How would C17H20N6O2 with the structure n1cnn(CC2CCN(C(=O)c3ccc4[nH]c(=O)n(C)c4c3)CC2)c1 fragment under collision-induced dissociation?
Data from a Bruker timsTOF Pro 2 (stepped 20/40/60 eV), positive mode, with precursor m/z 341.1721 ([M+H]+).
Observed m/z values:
```text
92.050 | 4%
119.061 | 14%
147.056 | 34%
175.051 | 100%
```
